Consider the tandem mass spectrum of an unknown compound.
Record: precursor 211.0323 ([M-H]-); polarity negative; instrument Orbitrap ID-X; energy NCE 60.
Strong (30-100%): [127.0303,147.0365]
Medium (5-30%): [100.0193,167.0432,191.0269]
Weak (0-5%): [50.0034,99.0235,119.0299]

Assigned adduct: [M-H]-. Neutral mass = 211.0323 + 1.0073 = 212.0396 Da.
The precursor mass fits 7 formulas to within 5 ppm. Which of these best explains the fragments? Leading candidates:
C9H6F2N2O2 -0.7 ppm, 100%
C10H10FO2P -3.2 ppm, 65%
C4H7ClF2N6 +3.3 ppm, 93%
C12H5FN2O +4.6 ppm, 93%
The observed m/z 191.0269 matches C9H4FN2O2-, which is contained in C9H6F2N2O2 and absent from C4H7ClF2N6.
Looks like C9H6F2N2O2 is the answer: fragments fit, -0.7 ppm, RDBE 7.
Main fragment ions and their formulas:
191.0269 C9H4FN2O2-, loss of hydrogen fluoride (FH)
167.0432 C8H5F2N2-, loss of carbon dioxide (CO2)
147.0365 C8H4FN2-, loss of CHFO2
127.0303 C8H3N2-, loss of CH2F2O2
100.0193 C7H2N-, loss of C2H3F2NO2
Suggested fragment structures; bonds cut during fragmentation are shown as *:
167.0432 *c1ccc2nc(C(F)F)[nH]c2c1
So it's O=C(O)c1ccc2nc(C(F)F)[nH]c2c1, which fits C9H6F2N2O2.
